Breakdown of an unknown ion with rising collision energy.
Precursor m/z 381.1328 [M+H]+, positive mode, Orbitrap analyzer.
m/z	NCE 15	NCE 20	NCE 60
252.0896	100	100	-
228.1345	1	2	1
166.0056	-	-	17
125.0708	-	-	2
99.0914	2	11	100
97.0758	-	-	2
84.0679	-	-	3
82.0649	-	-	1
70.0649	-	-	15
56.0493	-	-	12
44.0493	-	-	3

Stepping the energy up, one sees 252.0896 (C12H15ClN3O+) lose its lead to 99.0914 (C5H11N2+).
Dominant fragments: 252.0896 C12H15ClN3O+, 166.0056 C8H5ClNO+, 99.0914 C5H11N2+, 70.0649 C4H8N+, 56.0493 C3H6N+. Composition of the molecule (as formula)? C17H21ClN4O4. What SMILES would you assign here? CCOC(=O)CNC(=O)N1CCN(Cc2nc3ccc(Cl)cc3o2)CC1. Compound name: ETHYL 2-({4-[(6-CHLORO-1,3-BENZOXAZOL-2-YL)METHYL]PIPERAZINE-1-CARBONYL}AMINO)ACETATE.
